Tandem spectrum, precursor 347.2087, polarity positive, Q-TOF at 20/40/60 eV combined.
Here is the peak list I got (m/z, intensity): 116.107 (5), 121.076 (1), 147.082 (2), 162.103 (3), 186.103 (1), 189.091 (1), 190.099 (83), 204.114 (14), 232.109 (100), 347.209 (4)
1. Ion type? [M+H]+
2. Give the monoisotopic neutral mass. 346.2005
3. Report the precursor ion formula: C18H27N4O3+
4. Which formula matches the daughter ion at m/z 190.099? C10H12N3O+
5. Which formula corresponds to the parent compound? C18H26N4O3
6. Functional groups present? amide, pyridine, morpholine, pyrazole
7. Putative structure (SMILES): Cc1nn(C)c2[nH]c(=O)c(CCC(=O)N3CC(C)OC(C)C3)c(C)c12
8. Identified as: 5-[3-(2,6-dimethylmorpholin-4-yl)-3-oxopropyl]-1,3,4-trimethyl-1H,6H,7H-pyrazolo[3,4-b]pyridin-6-one
